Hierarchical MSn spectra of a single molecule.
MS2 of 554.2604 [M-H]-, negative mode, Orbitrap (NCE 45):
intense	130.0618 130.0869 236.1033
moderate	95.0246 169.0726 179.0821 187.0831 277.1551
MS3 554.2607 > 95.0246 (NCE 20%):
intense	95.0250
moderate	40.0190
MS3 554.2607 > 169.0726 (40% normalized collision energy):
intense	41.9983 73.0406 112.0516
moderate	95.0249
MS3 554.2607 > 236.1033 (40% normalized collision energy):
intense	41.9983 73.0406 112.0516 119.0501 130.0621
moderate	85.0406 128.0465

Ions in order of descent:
C28H36N5O7- -(C24H33N3O6)-> C4H3N2O-
C28H36N5O7- -(C22H27NO5)-> C6H9N4O2-
C28H36N5O7- -(C17H22N2O4)-> C11H14N3O3-
Identify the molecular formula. C28H37N5O7
Library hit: Leu-enkephalin
Can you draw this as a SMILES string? CC(C)CC(NC(=O)C(Cc1ccccc1)NC(=O)CNC(=O)CNC(=O)C(N)Cc1ccc(O)cc1)C(=O)O
